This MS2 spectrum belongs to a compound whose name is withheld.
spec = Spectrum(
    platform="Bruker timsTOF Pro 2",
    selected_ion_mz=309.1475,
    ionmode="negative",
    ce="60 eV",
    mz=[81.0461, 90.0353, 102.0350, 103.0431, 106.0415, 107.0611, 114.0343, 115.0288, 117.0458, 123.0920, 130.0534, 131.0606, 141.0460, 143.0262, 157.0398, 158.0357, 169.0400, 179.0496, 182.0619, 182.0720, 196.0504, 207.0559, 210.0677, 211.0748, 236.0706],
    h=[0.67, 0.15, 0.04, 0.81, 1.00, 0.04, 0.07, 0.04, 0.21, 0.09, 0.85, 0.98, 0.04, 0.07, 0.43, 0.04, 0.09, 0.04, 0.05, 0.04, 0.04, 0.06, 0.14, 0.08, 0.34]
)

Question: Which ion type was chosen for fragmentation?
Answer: [M-H]-
Question: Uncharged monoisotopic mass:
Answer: 310.1542
Question: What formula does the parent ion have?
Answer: C16H17N6O-
Question: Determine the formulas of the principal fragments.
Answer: 207.0559 C13H7N2O-, 131.0606 C8H7N2-, 123.0920 C7H11N2-, 117.0458 C7H5N2-, 106.0415 C5H4N3-, 103.0431 C7H5N-, 90.0353 C6H4N-, 81.0461 C4H5N2-
Question: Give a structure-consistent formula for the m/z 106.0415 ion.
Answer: C5H4N3-
Question: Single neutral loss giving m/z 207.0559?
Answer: C3H10N4
Question: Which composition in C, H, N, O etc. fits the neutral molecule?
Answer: C16H18N6O
Question: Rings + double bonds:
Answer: 11
Question: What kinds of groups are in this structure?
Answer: amide; benzene ring; pyrazole
Question: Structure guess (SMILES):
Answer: Cc1nn(C(C)C)cc1C(=O)Nc1cccc(-c2cn[nH]n2)c1
